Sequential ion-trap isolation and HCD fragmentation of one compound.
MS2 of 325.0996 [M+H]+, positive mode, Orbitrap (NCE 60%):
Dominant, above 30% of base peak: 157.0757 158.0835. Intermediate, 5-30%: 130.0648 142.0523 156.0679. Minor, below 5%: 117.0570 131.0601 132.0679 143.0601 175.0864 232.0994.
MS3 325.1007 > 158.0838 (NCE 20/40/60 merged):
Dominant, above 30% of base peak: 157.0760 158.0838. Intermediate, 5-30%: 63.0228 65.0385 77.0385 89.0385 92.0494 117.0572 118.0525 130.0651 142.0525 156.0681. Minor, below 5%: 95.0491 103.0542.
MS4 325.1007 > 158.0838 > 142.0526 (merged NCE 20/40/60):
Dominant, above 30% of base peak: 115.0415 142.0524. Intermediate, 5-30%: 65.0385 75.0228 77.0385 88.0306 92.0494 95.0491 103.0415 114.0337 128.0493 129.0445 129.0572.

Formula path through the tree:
C18H17N2O2S+ -(C8H7O2S)-> C10H10N2+ -(CH4)-> C9H6N2+
Question: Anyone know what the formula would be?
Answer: C18H16N2O2S
Question: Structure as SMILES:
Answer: COC(=O)c1ccccc1SCc1nc2ccccc2nc1C
